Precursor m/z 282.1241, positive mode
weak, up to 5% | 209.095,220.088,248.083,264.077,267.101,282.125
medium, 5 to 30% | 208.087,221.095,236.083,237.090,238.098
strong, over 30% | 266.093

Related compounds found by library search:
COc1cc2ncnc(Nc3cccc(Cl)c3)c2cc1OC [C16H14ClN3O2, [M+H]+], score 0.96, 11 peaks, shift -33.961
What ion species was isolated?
[M+H]+
Neutral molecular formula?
C16H15N3O2
Peak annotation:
266.093 C15H12N3O2+, 238.098 C14H12N3O+, 208.087 C13H10N3+
Groups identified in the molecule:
methoxy, aniline nitrogen, benzene ring, pyrimidine
Compound:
6,7-dimethoxy-N-phenylquinazolin-4-amine
What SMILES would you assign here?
COc1cc2ncnc(Nc3ccccc3)c2cc1OC
Instrument:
Orbitrap ID-X
Collision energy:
60% (normalized)
